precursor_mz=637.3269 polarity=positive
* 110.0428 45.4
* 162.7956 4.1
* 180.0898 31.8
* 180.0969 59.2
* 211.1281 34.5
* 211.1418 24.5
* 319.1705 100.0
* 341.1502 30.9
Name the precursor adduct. [2M+H]+. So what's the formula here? C15H19FN6O. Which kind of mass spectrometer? Bruker timsTOF Pro 2. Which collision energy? 60 eV. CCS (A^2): 230.6.
